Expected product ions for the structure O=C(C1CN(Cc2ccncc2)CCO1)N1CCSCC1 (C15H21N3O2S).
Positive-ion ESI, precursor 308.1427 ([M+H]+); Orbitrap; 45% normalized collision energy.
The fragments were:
177.1022=1000 C10H13N2O+, 91.0538=296, 80.0492=206 C5H6N+, 92.0493=169 C6H6N+, 100.0754=99 C5H10NO+, 308.1427=87 C15H22N3O2S+, 104.0526=81 C4H10NS+, 133.0759=72 C8H9N2+, 147.0915=66 C9H11N2+, 229.1008=56 C10H17N2O2S+, 106.0649=49 C7H8N+, 116.0526=48 C5H10NS+, 126.0548=47 C6H8NO2+, 130.0319=42 C5H8NOS+, 98.0599=38 C5H8NO+, 158.0633=33 C7H12NOS+, 174.0583=31 C7H12NO2S+, 102.0370=29 C4H8NS+, 93.0571=27 C6H7N+
